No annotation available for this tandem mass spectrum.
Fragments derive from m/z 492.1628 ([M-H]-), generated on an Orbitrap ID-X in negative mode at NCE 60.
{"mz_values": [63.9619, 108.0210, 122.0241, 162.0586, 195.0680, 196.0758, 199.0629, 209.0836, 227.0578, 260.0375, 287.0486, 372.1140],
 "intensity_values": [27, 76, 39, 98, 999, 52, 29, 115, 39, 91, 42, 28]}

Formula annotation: C23H31N3O5S2. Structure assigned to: N-{4-[(diethylamino)sulfonyl]phenyl}-3-[(4-methyl-1-piperidinyl)sulfonyl]benzamide. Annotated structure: CCN(CC)S(=O)(=O)c1ccc(NC(=O)c2cccc(S(=O)(=O)N3CCC(C)CC3)c2)cc1.
